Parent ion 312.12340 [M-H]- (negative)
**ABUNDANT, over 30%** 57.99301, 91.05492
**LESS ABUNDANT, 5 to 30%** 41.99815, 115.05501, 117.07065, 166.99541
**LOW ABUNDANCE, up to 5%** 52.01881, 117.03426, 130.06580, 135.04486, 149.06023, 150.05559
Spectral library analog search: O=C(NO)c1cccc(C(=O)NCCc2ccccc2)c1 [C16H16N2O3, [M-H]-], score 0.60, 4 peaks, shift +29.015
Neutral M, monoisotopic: 313.1314
Top-ranked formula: C18H19NO4
Main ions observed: 149.06023 C9H9O2-; 130.06580 C9H8N-; 117.07065 C9H9-; 115.05501 C9H7-; 91.05492 C7H7-; 57.99301 CNO2-; 41.99815 CNO-
Which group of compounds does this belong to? Phenylpropanoic acids
Substructure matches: carboxylic acid, amide, benzene ring
Predicted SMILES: O=C(O)C(Cc1ccccc1)CN(O)C(=O)Cc1ccccc1
What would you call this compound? CPA inhibitor
Instrument: Orbitrap ID-X
CE: 60% (normalized)
